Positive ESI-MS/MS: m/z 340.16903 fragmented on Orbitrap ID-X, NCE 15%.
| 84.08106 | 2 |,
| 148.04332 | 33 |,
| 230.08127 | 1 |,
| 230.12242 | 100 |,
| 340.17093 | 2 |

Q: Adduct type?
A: [M+H]+
Q: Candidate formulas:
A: C16H25N3O3S (+0.3 ppm), C17H18FN7 (+2.9 ppm), C9H22FN9O2S (+4.8 ppm); 21 CHNOPSFCl formulas within 5 ppm
Q: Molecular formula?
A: C16H25N3O3S
Q: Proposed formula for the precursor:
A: C16H26N3O3S+
Q: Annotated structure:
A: Cc1ccc(OC2CCCN(S(=O)(=O)C3CCCCC3)C2)nn1
